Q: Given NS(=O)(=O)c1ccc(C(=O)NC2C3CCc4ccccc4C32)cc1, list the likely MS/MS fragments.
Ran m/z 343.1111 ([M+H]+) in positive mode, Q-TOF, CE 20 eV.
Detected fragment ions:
mass/charge;Relative intensity;ion
143.086;999;C11H11+
184.007;433;C7H6NO3S+
201.033;57;
343.112;51;C18H19N2O3S+
128.062;34;C10H8+
